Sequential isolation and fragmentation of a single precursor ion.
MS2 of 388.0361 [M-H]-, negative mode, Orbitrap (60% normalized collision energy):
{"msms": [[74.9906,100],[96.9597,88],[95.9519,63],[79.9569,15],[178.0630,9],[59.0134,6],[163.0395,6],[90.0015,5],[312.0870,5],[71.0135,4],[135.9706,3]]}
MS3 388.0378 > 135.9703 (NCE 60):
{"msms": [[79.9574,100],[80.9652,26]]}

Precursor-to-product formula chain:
C11H18NO10S2- -(C9H16O6S)-> C2H2NO4S-
FORMULA: C11H19NO10S2
CLASS: Organic oxygen compounds > Organooxygen compounds
NP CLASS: Amino acids and Peptides > Amino acid glycosides
SMILES: C=CC(O)CC(=NOS(=O)(=O)O)SC1OC(CO)C(O)C(O)C1O
NAME: Progoitrin
